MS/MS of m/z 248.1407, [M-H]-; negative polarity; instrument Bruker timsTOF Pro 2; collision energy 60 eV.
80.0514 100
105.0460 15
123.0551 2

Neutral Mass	249.1477
Candidate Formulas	C13H19N3O2 (+1.0 ppm), C10H20FN3O3 (-3.6 ppm), C8H20ClN7 (+4.4 ppm), C11H24NO3P (-5.6 ppm), C12H24ClNO2 (-6.3 ppm)
Formula	C13H19N3O2
Rdbe	6
Smiles	Cc1cc[nH]c1C(=O)NC1CCC(=O)NC1(C)C
